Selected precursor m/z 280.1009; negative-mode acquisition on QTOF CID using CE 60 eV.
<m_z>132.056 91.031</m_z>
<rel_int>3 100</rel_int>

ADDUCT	[M-H]-
NEUTRAL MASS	281.1077
FORMULA	C15H12FN5
FRAGMENTS	132.056 C7H6N3-
NAME	3-fluoro-4-[(2-{[1,2,4]triazolo[4,3-a]pyridin-3-yl}ethyl)amino]benzonitrile
SMILES	N#Cc1ccc(NCCc2nnc3ccccn23)c(F)c1
